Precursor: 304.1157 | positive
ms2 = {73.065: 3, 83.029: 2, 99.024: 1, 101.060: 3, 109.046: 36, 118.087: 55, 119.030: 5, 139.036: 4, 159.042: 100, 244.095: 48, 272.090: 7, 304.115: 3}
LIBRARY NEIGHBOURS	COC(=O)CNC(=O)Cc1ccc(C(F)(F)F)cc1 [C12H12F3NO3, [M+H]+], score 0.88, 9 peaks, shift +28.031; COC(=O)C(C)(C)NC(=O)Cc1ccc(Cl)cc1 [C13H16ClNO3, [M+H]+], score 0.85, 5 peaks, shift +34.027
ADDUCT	[M+H]+
CANDIDATE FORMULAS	C14H16F3NO3 (+0.6 ppm), C12H21N3O2S2 (+3.0 ppm), C8H21N3O7S (-5.3 ppm), C11H17N3O7 (+5.9 ppm), C13H22NO3PS (+8.7 ppm); 40 CHNOPSFCl formulas within 10 ppm
FORMULA	C14H16F3NO3
PRECURSOR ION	C14H17F3NO3+
FRAGMENTS	244.095 C12H13F3NO+, 159.042 C8H6F3+, 118.087 C5H12NO2+
SMILES	COC(=O)C(C)(C)NC(=O)Cc1ccc(C(F)(F)F)cc1
INSTRUMENT	Bruker timsTOF Pro 2
COLLISION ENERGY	20/40/60 eV combined
CCS	164.5
